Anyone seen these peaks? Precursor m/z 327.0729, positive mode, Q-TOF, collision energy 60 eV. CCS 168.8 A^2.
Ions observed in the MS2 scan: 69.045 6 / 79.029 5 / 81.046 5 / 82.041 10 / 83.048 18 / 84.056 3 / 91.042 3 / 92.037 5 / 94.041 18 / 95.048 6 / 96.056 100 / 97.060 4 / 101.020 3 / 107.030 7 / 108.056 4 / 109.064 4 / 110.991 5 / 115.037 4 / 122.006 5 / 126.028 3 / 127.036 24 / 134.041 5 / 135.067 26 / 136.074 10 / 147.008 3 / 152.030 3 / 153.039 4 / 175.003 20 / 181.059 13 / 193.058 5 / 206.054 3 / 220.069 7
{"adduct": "[M+H]+", "formula": "C13H12F2N4O2S", "smiles": "Cc1cc(F)c(S(=O)(=O)Nc2ccn(CCC#N)n2)cc1F", "name": "N-[1-(2-cyanoethyl)-1H-pyrazol-3-yl]-2,5-difluoro-4-methylbenzene-1-sulfonamide"}
